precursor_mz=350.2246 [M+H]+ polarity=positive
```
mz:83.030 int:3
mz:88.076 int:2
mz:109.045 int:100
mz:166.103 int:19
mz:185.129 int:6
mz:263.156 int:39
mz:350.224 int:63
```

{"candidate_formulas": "C12H28FN9S (+0.2 ppm), C19H28FN3O2 (+2.2 ppm), C14H28F5N3O (+5.9 ppm), C14H26F3N7 (-8.2 ppm), C24H28FN (-9.3 ppm); 23 CHNOPSFCl formulas within 10 ppm", "formula": "C19H28FN3O2", "diagnostic_ions": "109.045 = fluorobenzyl", "name": "3-cyclopropyl-3-[(2-fluorophenyl)methyl]-1-[2-methyl-2-(morpholin-4-yl)propyl]urea", "smiles": "CC(C)(CNC(=O)N(Cc1ccccc1F)C1CC1)N1CCOCC1", "instrument": "Bruker timsTOF Pro 2", "collision_energy": "20/40/60 eV combined", "ccs": "179.3"}
